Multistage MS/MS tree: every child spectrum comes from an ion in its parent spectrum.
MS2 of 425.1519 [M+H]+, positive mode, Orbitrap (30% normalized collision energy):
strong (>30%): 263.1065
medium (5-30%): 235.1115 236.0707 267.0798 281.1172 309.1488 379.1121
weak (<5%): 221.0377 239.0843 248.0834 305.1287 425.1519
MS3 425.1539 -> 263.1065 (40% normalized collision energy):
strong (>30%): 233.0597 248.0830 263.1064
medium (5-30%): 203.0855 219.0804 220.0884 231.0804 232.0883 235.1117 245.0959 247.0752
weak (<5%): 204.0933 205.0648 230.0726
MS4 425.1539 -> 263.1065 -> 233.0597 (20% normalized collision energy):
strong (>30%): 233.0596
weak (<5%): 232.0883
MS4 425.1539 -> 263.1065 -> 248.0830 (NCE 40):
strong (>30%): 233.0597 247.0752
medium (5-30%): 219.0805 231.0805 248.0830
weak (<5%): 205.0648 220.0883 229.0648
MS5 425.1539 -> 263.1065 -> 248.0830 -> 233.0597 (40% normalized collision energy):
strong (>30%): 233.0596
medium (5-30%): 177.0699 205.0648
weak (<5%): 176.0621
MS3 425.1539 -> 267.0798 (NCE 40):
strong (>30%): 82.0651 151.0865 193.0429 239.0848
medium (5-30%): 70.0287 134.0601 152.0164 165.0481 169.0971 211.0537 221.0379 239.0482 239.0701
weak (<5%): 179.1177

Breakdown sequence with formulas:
C23H25N2O4S+ -(C5H10N2O2S)-> C18H15O2+ -(C2H6)-> C16H9O2+
C23H25N2O4S+ -(C5H10N2O2S)-> C18H15O2+ -(CH3)-> C17H12O2+ -(CH3)-> C16H9O2+
C23H25N2O4S+ -(C11H10O)-> C12H15N2O3S+
Neutral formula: C23H24N2O4S
Structure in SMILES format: CCCC1=C(C(=O)OCC)C(c2c(OC)ccc3ccccc23)N2C(=O)CSC2=N1
Name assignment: ETHYL 5-(2-METHOXYNAPHTHALEN-1-YL)-3-OXO-7-PROPYL-2H,3H,5H-[1,3]THIAZOLO[3,2-A]PYRIMIDINE-6-CARBOXYLATE
